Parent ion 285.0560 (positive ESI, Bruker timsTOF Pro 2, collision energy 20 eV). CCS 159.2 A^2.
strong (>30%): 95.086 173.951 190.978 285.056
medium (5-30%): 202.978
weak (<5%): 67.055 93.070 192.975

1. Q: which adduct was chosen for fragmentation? [M+H-H2O]+
2. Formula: C13H16Cl2N2O2
3. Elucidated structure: O=C(NCC1(O)CCCCC1)c1c(Cl)cncc1Cl
4. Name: 3,5-dichloro-N-[(1-hydroxycyclohexyl)methyl]pyridine-4-carboxamide
